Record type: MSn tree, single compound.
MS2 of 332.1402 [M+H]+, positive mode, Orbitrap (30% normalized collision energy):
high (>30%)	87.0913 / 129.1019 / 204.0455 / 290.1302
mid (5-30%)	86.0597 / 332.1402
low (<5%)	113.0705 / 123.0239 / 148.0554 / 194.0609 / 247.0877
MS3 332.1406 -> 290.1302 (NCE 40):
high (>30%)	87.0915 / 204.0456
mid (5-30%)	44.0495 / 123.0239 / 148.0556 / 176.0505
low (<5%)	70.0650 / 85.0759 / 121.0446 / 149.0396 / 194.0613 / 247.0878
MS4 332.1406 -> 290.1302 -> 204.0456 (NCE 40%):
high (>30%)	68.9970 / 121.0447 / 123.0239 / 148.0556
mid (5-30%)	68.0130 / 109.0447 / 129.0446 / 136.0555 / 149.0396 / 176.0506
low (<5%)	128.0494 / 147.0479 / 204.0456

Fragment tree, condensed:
C17H19FN3O3+ -(C2H2O)-> C15H17FN3O2+ -(C4H10N2)-> C11H7FNO2+
formula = C17H18FN3O3
smiles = CC(=O)N1CCN(C(=O)Cc2cc(-c3ccc(F)cc3)on2)CC1
